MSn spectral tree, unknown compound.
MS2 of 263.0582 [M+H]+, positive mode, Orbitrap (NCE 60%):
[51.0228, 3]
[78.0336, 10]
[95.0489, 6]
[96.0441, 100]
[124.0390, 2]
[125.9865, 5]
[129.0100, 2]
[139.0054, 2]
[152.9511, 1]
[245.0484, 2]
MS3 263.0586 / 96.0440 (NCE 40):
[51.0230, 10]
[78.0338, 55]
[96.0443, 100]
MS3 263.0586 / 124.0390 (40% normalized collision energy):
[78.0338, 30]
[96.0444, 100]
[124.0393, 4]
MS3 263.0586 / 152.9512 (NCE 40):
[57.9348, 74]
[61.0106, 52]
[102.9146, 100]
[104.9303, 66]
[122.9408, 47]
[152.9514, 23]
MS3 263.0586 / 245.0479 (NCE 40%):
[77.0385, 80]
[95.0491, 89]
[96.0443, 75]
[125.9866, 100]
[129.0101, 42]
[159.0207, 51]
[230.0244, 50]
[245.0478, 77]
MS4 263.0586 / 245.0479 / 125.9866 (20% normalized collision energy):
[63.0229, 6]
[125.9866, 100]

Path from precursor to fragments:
C13H12ClN2O2+, minus H2O gives C13H10ClN2O+, minus C7H7N2 gives C6H3ClO+
From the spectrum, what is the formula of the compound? C13H11ClN2O2. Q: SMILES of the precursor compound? O(C)c1cc(NC(=O)c2ccccn2)ccc1Cl.
